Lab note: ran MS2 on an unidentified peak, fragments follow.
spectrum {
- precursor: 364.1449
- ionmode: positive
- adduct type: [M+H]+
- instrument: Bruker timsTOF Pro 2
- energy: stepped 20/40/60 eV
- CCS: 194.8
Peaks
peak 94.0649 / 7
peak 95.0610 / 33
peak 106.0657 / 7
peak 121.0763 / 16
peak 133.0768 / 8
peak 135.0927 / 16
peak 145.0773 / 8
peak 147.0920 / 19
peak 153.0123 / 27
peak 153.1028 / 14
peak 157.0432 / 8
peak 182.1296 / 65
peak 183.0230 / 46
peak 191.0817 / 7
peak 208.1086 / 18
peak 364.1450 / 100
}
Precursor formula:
C16H22N5O3S+
Major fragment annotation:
208.1086 C10H14N3O2+, 182.1296 C9H16N3O+, 153.1028 C8H13N2O+, 153.0123 C6H5N2OS+, 147.0920 C9H11N2+, 135.0927 C8H11N2+, 121.0763 C7H9N2+, 95.0610 C5H7N2+
Anyone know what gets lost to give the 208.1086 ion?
C6H8N2OS
Which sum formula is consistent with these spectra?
C16H21N5O3S
Index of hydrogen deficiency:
9
Best-matching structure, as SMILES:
Cn1cc(C2CN(C(=O)Nc3nc4c(s3)COCC4)CC2CO)cn1
